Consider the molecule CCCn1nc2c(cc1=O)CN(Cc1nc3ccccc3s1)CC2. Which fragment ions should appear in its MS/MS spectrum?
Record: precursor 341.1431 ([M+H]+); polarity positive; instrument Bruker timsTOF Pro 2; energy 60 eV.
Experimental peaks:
{"mzs": [107.0608, 109.0769, 122.0719, 135.0583, 136.0877, 150.0671, 164.0837, 206.1294],
 "intensities": [35, 34, 67, 25, 32, 100, 73, 59]}
CCS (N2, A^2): 189.4
